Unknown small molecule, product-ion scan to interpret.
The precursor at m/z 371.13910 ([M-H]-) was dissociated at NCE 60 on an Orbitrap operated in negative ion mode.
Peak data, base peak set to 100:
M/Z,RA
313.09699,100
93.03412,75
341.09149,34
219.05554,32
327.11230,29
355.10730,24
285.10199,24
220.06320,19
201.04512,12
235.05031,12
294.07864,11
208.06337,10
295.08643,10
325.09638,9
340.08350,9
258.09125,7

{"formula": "C23H20N2O3", "smiles": "COc1cc2c(Nc3cccc(Oc4ccccc4)c3)ccnc2cc1OC"}
